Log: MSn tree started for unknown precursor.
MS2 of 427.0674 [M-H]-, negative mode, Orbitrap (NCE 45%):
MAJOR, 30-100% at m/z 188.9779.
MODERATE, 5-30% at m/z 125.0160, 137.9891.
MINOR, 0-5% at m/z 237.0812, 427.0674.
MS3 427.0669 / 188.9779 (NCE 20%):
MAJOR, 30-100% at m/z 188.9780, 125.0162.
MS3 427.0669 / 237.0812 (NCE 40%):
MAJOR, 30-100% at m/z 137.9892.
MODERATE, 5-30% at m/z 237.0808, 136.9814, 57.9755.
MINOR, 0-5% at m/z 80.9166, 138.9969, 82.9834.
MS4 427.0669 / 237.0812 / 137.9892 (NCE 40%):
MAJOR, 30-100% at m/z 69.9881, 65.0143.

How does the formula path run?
C17H20ClN4O3S2-, minus C10H14N4OS gives C7H6ClO2S-
C17H20ClN4O3S2-, minus C7H7ClO2S gives C10H13N4OS-, minus C5H11N2 gives C5H2N2OS-
FORMULA	C17H21ClN4O3S2
SMILES	c1(CC(=O)N2CCN(C)CC2)csc(NS(=O)(=O)c2cccc(Cl)c2C)n1
